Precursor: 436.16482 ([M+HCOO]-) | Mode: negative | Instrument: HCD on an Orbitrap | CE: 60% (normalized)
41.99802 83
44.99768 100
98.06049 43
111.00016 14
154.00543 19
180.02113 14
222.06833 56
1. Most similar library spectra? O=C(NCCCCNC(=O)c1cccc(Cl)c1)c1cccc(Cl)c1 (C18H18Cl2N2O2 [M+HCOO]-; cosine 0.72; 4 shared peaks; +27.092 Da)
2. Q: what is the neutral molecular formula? C20H26ClN3O3
3. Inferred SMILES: CC(C)N1CC(NC(=O)C2CCCN(C(=O)c3ccc(Cl)cc3)C2)CC1=O
